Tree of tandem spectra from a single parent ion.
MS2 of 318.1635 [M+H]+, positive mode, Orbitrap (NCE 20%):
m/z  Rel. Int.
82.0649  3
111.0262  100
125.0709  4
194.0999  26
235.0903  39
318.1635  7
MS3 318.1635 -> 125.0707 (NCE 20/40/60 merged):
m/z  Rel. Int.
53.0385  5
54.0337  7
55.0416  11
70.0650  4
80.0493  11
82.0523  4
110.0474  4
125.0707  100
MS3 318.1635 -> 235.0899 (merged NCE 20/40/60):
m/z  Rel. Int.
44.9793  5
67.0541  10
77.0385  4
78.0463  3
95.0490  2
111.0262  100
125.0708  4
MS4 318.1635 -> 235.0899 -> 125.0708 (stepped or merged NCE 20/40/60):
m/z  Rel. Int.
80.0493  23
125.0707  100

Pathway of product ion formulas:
C17H24N3OS+ -(C11H15NS)-> C6H9N2O+
Formula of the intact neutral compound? C17H23N3OS
Structure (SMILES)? CCc1cnc(OC2CCN(Cc3sccc3C)CC2)nc1
